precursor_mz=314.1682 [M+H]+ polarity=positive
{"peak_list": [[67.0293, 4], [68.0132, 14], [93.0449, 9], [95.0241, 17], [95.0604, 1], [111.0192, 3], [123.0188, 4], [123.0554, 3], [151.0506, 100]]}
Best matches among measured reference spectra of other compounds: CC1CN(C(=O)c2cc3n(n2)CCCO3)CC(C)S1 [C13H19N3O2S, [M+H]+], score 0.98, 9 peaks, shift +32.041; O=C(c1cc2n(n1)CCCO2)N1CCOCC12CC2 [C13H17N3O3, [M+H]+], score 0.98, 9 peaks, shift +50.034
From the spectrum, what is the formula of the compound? C15H21F2N3O2
Give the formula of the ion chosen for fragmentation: C15H22F2N3O2+
Determine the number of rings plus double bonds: 6
Top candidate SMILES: O=C(NC(C(F)F)C1CCCCC1)c1cc2n(n1)CCCO2
Instrument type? Bruker timsTOF Pro 2
Collision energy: 60 eV
Collision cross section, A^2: 174.1
